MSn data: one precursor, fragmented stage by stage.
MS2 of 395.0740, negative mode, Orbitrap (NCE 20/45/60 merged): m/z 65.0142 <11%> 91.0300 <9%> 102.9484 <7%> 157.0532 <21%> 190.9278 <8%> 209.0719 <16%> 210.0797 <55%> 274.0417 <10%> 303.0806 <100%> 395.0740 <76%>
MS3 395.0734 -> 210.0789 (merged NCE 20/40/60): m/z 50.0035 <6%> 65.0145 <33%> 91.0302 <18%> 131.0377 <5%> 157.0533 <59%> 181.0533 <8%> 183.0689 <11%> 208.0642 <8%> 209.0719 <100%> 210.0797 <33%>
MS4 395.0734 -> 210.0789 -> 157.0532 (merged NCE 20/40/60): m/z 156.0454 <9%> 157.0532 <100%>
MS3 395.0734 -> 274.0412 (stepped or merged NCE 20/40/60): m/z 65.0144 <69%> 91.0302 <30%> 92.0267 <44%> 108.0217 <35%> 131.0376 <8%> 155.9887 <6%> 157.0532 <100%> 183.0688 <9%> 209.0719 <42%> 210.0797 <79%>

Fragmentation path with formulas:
C17H19N2O5S2- -(C4H9O2S)-> C13H10N2O3S-
1. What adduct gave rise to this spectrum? [M-H]-
2. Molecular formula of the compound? C17H20N2O5S2
3. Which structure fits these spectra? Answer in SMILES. CCOc1ccc(S(=O)(=O)Nc2cccc(N3CCCS3(=O)=O)c2)cc1
